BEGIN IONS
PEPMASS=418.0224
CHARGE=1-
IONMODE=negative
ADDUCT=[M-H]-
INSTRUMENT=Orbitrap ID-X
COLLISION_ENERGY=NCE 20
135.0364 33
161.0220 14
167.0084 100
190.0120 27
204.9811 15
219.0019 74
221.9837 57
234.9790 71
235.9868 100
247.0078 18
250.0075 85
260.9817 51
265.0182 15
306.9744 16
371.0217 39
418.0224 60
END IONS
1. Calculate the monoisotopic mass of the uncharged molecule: 419.0311
2. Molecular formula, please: C14H9F4N5O4S
3. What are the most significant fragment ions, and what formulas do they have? 371.0217 C14H7F4N4O2S-, 306.9744 C8H2F3N4O4S-, 190.0120 C7H3F3NO2-, 167.0084 C7H4FN2S-
4. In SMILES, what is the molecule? O=[N+]([O-])c1cc(C(F)(F)F)cc([N+](=O)[O-])c1NNC(=S)Nc1ccc(F)cc1
